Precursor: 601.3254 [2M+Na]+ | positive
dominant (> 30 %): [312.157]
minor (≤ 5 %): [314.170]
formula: C17H23NO3
instrument: Bruker timsTOF Pro 2
collision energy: 40 eV
ccs: 256.4
